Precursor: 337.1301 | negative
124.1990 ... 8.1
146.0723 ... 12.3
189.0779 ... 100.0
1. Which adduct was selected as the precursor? [M-H]-
2. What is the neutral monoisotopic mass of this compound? 338.1379
3. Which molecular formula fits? C18H18N4O3
4. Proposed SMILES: O=C(O)C(CNC(=O)c1cnn2c(C)cc(C)nc12)c1ccccc1
5. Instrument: Bruker timsTOF Pro 2
6. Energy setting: 20 eV
7. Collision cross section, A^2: 206.9
